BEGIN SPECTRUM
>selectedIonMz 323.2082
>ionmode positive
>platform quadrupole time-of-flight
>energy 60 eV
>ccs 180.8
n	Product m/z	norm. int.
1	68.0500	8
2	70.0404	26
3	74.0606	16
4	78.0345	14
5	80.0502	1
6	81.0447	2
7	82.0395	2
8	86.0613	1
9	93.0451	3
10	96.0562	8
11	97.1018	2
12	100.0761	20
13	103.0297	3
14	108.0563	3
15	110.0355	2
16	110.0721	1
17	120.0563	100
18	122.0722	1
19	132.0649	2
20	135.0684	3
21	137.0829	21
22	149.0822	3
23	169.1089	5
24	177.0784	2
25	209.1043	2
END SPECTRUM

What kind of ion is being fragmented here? [M+H]+
Formula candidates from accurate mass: C16H26N4O3 (+1.3 ppm), C15H31ClN2O3 (-4.3 ppm), C9H23FN10O2 (+6.1 ppm); 19 CHNOPSFCl formulas within 10 ppm
Chemical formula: C16H26N4O3
Identify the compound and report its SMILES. COC1CC(c2ncn[nH]2)N(C(=O)COC2CCC(C)CC2)C1
